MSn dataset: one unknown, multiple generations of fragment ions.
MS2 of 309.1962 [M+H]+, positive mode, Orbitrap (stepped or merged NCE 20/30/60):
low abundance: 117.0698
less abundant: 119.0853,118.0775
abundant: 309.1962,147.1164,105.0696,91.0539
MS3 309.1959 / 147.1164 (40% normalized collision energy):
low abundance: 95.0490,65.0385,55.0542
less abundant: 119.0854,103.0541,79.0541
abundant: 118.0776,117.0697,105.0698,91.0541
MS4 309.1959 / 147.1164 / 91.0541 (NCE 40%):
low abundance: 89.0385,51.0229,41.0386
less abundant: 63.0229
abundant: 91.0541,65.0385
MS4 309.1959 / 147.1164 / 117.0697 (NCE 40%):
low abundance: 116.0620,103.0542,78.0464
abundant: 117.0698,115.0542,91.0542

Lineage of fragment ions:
C20H25N2O+, minus C9H10N2O gives C11H15+, minus C4H8 gives C7H7+
C20H25N2O+, minus C9H10N2O gives C11H15+, minus C2H6 gives C9H9+
Elemental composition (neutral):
C20H24N2O
Tentative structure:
CCC(C)c1ccc(Cn2c(C(C)O)nc3ccccc32)cc1
